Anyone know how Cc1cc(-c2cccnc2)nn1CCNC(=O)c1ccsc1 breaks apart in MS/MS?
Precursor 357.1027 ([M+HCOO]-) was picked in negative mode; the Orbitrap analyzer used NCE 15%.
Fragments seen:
mz & height & Annotation \\
44.998 & 1.000 &  \\
158.072 & 0.070 & C9H8N3- \\
311.097 & 0.572 & C16H15N4OS- \\
